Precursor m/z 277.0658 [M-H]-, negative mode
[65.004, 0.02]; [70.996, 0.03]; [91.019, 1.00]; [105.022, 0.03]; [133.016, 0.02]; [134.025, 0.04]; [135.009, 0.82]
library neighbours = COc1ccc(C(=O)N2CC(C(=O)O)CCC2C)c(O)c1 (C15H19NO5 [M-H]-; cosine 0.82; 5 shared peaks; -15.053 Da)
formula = C13H14N2O3S
fragments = 135.009 C7H3O3-; 134.025 C7H4NO2-; 105.022 C6H3NO-; 91.019 C6H3O-
groups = amide, phenol, benzene ring, thiazole
smiles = Cc1nc(C)c(CNC(=O)c2c(O)cccc2O)s1
name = N-[(2,4-dimethyl-1,3-thiazol-5-yl)methyl]-2,6-dihydroxybenzamide
instrument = Bruker timsTOF Pro 2
collision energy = 40 eV
ccs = 165.4
